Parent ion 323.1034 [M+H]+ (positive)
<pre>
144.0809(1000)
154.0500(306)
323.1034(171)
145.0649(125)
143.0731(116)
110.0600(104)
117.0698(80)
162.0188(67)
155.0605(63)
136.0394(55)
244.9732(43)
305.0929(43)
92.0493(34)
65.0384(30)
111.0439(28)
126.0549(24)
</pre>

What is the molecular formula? C18H14N2O4. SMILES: O=C(Nc1cc(O)cc(C(=O)O)c1)Nc1ccc2ccccc2c1. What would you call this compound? FzM1.8. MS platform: Orbitrap ID-X. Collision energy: stepped or merged NCE 20/30/60.
